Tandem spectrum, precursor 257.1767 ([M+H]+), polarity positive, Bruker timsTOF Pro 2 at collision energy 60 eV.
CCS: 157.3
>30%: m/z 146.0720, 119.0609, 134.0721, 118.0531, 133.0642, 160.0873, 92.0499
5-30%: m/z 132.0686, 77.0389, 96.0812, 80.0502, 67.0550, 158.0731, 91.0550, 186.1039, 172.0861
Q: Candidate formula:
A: C15H20N4
Q: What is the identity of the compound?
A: 7-(1H-1,3-benzodiazol-2-yl)-2,7-diazaspiro[4.5]decane
Q: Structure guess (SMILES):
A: [nH]1c(N2CCCC3(CCNC3)C2)nc2ccccc12
